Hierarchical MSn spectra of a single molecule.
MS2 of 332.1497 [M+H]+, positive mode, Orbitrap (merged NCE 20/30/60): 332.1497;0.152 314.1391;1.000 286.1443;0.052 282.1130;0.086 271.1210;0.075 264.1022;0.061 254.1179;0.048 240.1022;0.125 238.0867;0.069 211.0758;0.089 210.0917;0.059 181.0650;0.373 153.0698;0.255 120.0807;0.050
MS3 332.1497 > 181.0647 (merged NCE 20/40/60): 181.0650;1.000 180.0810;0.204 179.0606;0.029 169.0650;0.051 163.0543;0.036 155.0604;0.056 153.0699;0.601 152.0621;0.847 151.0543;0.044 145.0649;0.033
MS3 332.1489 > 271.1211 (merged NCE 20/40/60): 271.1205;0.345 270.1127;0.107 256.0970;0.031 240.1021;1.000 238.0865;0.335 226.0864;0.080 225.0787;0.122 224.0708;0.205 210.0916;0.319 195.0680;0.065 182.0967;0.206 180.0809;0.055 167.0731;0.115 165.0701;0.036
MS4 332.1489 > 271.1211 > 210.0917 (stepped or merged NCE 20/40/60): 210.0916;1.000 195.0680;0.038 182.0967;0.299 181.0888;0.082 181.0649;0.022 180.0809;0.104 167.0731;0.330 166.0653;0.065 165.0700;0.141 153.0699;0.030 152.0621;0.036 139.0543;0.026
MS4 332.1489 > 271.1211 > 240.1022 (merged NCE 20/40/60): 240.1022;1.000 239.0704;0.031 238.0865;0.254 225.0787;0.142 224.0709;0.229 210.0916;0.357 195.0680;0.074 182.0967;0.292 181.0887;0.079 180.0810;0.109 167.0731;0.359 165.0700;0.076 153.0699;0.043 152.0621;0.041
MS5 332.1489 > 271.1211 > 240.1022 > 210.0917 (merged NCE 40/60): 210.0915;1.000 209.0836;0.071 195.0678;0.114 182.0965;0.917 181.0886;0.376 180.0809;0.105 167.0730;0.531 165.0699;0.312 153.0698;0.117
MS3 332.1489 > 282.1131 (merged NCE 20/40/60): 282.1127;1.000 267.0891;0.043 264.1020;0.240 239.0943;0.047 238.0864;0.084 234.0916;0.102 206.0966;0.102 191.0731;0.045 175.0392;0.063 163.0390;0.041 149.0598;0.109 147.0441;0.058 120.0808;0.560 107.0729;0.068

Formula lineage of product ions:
C18H22NO5+ -(C5H13NO4)-> C13H9O+
C18H22NO5+ -(C2H5O2)-> C16H17NO3+ -(C2H5O2)-> C14H12NO+
C18H22NO5+ -(C2H5O2)-> C16H17NO3+ -(CH3O)-> C15H14NO2+ -(CH2O)-> C14H12NO+
C18H22NO5+ -(CH6O2)-> C17H16NO3+
formula	C18H21NO5
smiles	COC1C=CC23c4cc5c(cc4COC2(O)CN(C)C3C1)OCO5
name	Tazettine
